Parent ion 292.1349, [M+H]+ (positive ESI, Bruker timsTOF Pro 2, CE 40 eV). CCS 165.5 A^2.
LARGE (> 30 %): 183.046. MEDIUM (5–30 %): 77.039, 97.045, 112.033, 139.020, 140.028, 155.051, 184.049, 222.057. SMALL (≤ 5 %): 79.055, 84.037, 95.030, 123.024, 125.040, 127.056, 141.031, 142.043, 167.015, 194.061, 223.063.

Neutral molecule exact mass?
291.1271
What's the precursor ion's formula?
C16H19FNO3+
Fragment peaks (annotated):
183.046 C9H8FO3+; 155.051 C8H8FO2+; 140.028 C7H5FO2+
Which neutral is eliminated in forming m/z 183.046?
C7H11N
What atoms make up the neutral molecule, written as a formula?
C16H18FNO3
Anyone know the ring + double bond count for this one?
8
Which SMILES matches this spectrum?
C#CCN(CC1CC1)C(=O)c1cc(OC)c(OC)cc1F
Record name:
N-(cyclopropylmethyl)-2-fluoro-4,5-dimethoxy-N-(prop-2-yn-1-yl)benzamide
